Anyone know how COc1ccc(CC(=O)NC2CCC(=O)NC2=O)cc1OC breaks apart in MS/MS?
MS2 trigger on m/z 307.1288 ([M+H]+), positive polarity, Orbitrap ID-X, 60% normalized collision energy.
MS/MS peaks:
84.044 <27>[C4H6NO+] 90.046 <3>[C7H6+] 91.054 <8>[C7H7+] 107.049 <27>[C7H7O+] 108.057 <12>[C7H8O+] 135.044 <8>[C8H7O2+] 136.052 <5>[C8H8O2+] 143.073 <7>[C10H9N+] 151.075 <100>[C9H11O2+]
